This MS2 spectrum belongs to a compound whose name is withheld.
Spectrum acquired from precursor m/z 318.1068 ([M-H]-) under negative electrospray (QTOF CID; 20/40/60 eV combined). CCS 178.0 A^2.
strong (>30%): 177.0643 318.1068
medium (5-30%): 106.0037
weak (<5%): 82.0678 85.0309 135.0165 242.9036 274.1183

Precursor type [M-H]-; M(neutral) = 318.1068 + 1.0073 = 319.1141 Da.
Taking C13H16F3N3O3 from the 49 candidates at 10 ppm (-0.9 ppm error, RDBE 6).
Fragment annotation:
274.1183 C12H15F3N3O-, loss of carbon dioxide (CO2)
177.0643 C7H8F3N2-, loss of C6H7NO3
135.0165 C4H2F3N2-, loss of C9H13NO3
Fragment-to-structure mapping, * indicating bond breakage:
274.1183 *C1CCN(C(=O)c2cnn(C(C)C)c2C(F)(F)F)C1
177.0643 *c1cnn(C(C)C)c1C(F)(F)F
135.0165 *c1cnn(*)c1C(F)(F)F
It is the C13H16F3N3O3 compound drawn as CC(C)n1ncc(C(=O)N2CCC(C(=O)O)C2)c1C(F)(F)F.
